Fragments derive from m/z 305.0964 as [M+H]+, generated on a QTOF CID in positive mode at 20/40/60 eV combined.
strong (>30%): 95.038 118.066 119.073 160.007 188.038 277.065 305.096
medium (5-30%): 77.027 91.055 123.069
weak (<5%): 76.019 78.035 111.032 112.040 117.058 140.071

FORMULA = C15H16N2O3S
SMILES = CCOc1ccc(S(=O)(=O)N2CCc3ccccc32)cn1
